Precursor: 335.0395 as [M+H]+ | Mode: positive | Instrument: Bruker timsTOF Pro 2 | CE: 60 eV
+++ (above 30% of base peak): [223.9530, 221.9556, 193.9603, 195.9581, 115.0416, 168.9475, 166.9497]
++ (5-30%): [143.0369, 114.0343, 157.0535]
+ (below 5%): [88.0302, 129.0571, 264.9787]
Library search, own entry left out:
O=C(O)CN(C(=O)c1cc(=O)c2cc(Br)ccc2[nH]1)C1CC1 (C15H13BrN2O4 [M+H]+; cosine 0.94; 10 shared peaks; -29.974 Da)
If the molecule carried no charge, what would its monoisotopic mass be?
334.0317
What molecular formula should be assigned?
C15H15BrN2O2
Proposed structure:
c1c(C(=O)N(C)CC2CC2)[nH]c2ccc(Br)cc2c1=O
